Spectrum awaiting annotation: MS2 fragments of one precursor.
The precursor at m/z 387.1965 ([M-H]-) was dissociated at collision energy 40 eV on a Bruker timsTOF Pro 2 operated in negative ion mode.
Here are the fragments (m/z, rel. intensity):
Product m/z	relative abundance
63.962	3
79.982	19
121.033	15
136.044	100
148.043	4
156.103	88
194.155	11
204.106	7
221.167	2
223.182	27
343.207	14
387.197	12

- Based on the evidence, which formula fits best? C18H32N2O5S
- Report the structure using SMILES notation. CCCCS(=O)(=O)N1CCC(C(=O)NC2(C(=O)O)CCC(C)CC2)CC1
